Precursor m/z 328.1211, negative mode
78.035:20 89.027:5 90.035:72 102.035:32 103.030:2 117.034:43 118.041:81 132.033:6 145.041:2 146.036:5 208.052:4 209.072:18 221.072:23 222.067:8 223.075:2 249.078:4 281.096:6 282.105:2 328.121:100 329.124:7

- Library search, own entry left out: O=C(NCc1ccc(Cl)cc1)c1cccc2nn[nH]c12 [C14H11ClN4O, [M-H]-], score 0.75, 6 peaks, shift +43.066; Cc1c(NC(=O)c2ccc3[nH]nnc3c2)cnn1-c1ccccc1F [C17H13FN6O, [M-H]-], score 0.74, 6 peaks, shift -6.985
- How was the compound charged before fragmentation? [M-H]-
- Formula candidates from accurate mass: C11H17ClFN9 (+1.3 ppm), C19H15N5O (+2.2 ppm), C10H21ClFN5O4 (+5.4 ppm), C9H21FN5O5P (+5.9 ppm); 42 CHNOPSFCl formulas within 10 ppm
- what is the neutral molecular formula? C19H15N5O
- Note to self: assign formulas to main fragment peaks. 209.072 C13H9N2O-; 146.036 C7H4N3O-; 118.041 C6H4N3-; 117.034 C8H5O-; 102.035 C7H4N-; 90.035 C6H4N-; 89.027 C6H3N-; 78.035 C5H4N-
- Which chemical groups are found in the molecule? amide, benzene ring, pyridine
- Annotation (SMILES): O=C(NC(c1ccccc1)c1ccncc1)c1cccc2nn[nH]c12
- Which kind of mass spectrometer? Bruker timsTOF Pro 2
- Energy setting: 40 eV
- CCS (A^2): 182.7
